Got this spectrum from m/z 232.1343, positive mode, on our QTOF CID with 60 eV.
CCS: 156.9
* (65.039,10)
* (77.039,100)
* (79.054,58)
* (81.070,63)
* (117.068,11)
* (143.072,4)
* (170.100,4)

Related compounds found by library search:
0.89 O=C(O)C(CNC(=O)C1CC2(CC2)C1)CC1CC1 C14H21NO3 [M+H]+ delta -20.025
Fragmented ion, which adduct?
[M+H-H2O]+
If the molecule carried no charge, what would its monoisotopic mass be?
249.1365
Formulas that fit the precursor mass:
C11H20FNO4 (-0.2 ppm), C7H19N7OS (+1.6 ppm), C14H19NO3 (+4.4 ppm), C12H16FN5 (-5.6 ppm); 8 CHNOPSFCl formulas within 10 ppm
Elemental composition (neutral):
C14H19NO3
Sum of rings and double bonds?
6
SMILES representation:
O=C(NC1CC1C1CC1C(=O)O)C12CCCC1C2
